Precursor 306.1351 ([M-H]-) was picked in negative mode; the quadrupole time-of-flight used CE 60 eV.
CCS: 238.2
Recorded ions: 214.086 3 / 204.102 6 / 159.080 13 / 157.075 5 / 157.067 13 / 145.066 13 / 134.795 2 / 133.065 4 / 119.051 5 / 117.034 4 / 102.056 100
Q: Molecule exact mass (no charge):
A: 307.1420
Q: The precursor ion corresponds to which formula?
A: C16H20NO5-
Q: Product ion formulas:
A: 204.102 C12H14NO2-; 159.080 C11H11O-; 157.067 C11H9O-; 145.066 C10H9O-; 102.056 C4H8NO2-
Q: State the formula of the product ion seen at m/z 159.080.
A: C11H11O-
Q: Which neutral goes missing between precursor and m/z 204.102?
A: C4H6O3
Q: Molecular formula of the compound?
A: C16H21NO5
Q: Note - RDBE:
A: 7
Q: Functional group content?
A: carboxylic acid; amide; benzene ring
Q: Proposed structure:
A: CCN(CC(=O)O)C(=O)CCc1ccc2c(c1)OCCCO2
